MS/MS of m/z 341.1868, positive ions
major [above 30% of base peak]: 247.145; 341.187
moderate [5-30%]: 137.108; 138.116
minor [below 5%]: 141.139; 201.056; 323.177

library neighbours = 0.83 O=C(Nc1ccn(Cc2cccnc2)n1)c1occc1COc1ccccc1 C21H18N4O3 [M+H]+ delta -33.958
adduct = [M+H]+
candidate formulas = C20H24N2O3 (+2.4 ppm), C10H25FN8O2S (-2.9 ppm), C15H25ClN6O (+5.0 ppm), C13H21FN8O2 (+7.0 ppm), C17H25F5O (-8.9 ppm); 41 CHNOPSFCl formulas within 10 ppm
formula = C20H24N2O3
precursor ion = C20H25N2O3+
smiles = O=C(c1occc1COc1ccccc1)N1CCN2CCCCC2C1
instrument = Bruker timsTOF Pro 2
collision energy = 20 eV
ccs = 172.2
